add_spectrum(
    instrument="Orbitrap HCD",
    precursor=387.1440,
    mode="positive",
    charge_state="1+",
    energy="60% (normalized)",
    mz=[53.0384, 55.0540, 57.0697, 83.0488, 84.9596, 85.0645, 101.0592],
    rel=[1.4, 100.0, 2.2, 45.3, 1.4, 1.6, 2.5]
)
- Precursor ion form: [M+H]+
- Formula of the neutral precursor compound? C21H22O7
- Enter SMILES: CC=C(C)C(=O)OC(COc1c2ccoc2cc2oc(=O)ccc12)C(C)(C)O
- What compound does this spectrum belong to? Ostruthol
- Family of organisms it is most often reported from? Apiaceae
